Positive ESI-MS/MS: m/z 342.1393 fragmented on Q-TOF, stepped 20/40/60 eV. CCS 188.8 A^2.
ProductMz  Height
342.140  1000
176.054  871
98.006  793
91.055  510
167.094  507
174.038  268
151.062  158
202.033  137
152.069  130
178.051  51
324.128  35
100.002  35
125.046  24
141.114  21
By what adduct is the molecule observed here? [M+H]+
What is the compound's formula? C17H19N5OS
Parent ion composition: C17H20N5OS+
Q: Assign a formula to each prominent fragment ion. 202.033 C11H8NOS+; 176.054 C10H10NS+; 174.038 C10H8NS+; 167.094 C7H11N4O+; 152.069 C6H8N4O+; 151.062 C6H7N4O+; 98.006 C4H4NS+; 91.055 C7H7+
Anyone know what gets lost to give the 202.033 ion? C6H12N4
Peaks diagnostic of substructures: 91.055 = benzyl/tropylium
Write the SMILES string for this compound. CC(C)c1nc(NC(=O)c2cnc(Cc3ccccc3)s2)n(C)n1
